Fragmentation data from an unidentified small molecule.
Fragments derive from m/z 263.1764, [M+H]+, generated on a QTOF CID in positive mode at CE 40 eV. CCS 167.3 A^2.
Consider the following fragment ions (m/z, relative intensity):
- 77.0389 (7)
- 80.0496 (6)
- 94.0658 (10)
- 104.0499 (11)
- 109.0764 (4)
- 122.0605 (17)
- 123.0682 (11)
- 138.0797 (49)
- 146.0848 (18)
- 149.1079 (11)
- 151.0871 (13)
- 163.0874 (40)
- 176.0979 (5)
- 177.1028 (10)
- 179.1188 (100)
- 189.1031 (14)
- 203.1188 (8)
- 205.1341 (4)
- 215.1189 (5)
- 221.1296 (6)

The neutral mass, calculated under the [M+H]+ assumption, is 263.1764 - 1.0073 = 262.1691 Da.
10 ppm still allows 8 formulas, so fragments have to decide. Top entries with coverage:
C8H22N8S +1.2 ppm, 8%
C15H22N2O2 +3.8 ppm, 97%
C10H23ClN6 +7.1 ppm, 74%
C12H26N2O2S -9.1 ppm, 1%
C8H19FN8O +9.7 ppm, 83%
A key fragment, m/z 221.1296, matches C12H17N2O2+ derived from C15H22N2O2 and has no counterpart in C8H19FN8O.
Note: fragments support C15H22N2O2 best. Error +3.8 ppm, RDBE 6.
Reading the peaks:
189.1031 C11H13N2O+, loss of C4H10O
179.1188 C10H15N2O+, loss of C5H8O
163.0874 C9H11N2O+, loss of C6H12O
151.0871 C8H11N2O+, loss of C7H12O
149.1079 C9H13N2+, loss of C6H10O2
146.0848 C9H10N2+, loss of C6H13O2
138.0797 C7H10N2O+, loss of C8H13O
123.0682 C7H9NO+, loss of C8H14NO
122.0605 C7H8NO+, loss of C8H15NO
Structure: Cc1cc(CO)cc(N2CC(C)OC(C3CC3)C2)n1 (C15H22N2O2).
